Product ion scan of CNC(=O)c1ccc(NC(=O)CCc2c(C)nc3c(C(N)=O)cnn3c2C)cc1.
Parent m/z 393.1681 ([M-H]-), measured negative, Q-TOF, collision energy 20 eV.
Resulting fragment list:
149.0712  0.275; 241.0726  1.000; 324.0407  0.053; 393.1730  0.847
